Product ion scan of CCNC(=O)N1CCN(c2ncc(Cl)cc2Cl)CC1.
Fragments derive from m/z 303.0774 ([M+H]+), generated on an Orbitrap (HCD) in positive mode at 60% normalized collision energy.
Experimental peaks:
(42.0339, 0.02) <C2H4N+>
(44.0495, 0.03) <C2H6N+>
(70.0287, 0.05) <C3H4NO+>
(70.0650, 0.02) <C4H8N+>
(118.0525, 0.03) <C7H6N2+>
(153.0214, 0.16) <C7H6ClN2+>
(154.0292, 0.05)
(161.9872, 0.10)
(162.9824, 0.06) <C5H5Cl2N2+>
(163.9665, 0.09)
(186.9825, 0.07) <C7H5Cl2N2+>
(188.9981, 1.00) <C7H7Cl2N2+>
(216.0092, 0.04) <C8H8Cl2N3+>
